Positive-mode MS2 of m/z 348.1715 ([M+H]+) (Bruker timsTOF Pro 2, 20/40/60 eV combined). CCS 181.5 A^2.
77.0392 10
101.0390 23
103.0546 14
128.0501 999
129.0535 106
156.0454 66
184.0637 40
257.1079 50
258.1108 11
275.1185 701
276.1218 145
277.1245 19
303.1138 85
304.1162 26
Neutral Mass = 347.1634
Formula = C21H21N3O2
Precursor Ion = C21H22N3O2+
Fragments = 303.1138 C19H15N2O2+; 275.1185 C18H15N2O+; 128.0501 C9H6N+
Groups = amide; benzene ring; pyridine
Smiles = CN(C)C(=O)C(Cc1ccccc1)NC(=O)c1nccc2ccccc12
